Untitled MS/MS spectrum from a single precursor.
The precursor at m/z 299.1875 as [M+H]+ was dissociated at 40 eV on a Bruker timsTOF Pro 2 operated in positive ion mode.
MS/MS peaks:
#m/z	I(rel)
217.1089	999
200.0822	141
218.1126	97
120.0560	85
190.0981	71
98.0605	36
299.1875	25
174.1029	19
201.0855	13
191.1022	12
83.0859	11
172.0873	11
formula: C17H22N4O
rdbe: 9
smiles: Cc1nc(-c2ccc(NC3CCCCC3)nc2)[nH]c(=O)c1C
